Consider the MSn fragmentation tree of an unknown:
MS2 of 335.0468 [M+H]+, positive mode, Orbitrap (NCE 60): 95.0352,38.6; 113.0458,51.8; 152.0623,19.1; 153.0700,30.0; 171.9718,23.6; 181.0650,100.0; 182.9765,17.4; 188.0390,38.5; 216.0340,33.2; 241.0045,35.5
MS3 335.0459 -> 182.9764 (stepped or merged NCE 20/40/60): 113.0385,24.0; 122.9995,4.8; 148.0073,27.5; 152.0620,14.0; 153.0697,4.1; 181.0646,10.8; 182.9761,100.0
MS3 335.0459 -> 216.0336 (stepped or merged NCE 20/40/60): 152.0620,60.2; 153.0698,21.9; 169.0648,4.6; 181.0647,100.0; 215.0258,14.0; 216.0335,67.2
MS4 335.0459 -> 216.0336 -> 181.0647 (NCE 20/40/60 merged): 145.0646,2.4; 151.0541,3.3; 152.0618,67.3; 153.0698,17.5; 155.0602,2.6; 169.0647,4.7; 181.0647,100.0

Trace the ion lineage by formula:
C15H13Cl2N4O+ -(C6H8N4O)-> C9H5Cl2+
Question: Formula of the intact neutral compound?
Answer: C15H12Cl2N4O
Question: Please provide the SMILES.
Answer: Clc1ccc(C2CC(c3ccco3)n3ncnc3N2)cc1Cl
